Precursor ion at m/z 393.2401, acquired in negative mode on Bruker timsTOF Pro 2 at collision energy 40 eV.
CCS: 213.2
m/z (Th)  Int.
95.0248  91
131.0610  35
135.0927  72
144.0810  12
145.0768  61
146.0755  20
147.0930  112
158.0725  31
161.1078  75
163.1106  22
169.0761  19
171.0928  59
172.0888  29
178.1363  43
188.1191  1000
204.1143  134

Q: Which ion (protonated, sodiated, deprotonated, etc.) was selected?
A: [M-H]-
Q: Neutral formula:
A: C22H30N6O
Q: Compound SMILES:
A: Cn1cc(NC(=O)N2C3C=C(c4ccnn4C)CC2CC3)c(C2CCCCC2)n1
